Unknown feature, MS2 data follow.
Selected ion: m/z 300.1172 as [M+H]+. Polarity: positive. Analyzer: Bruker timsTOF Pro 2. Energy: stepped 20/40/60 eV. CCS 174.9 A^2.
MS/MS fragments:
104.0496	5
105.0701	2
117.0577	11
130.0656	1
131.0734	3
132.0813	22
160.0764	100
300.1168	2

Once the [M+H]+ adduct is accounted for, M = 300.1172 - 1.0073 = 299.1099 Da.
Formula: C16H17N3OS, +2.3 ppm, RDBE 10 (one of 33 candidates at 10 ppm).
Annotated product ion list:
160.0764 C10H10NO+, loss of C6H8N2S
132.0813 C9H10N+, loss of C7H8N2OS
131.0734 C9H9N+, loss of C7H9N2OS
117.0577 C8H7N+, loss of C8H11N2OS
104.0496 C7H6N+, loss of C9H12N2OS
Fragment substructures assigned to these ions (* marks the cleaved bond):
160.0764 *C(=O)c1ccc2c(c1)CCCN2
132.0813 *c1ccc2c(c1)CCCN2
131.0734 *c1ccc2c(c1)CCCN2
The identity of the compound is c1sc(NC(=O)c2ccc3c(c2)CCCN3)nc1C1CC1, formula C16H17N3OS.
